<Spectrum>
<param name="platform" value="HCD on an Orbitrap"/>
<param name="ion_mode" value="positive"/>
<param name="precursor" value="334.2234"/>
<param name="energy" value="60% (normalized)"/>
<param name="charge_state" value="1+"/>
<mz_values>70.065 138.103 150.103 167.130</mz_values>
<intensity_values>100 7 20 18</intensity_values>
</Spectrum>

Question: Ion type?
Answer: [M+H]+
Question: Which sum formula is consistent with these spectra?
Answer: C17H27N5O2
Question: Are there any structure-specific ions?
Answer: 70.065 = pyrrolinium (proline/pyrrolidine immonium)
Question: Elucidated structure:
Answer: CCCC(=O)N1CCCC1C(=O)NCc1nnc2n1CCCCC2
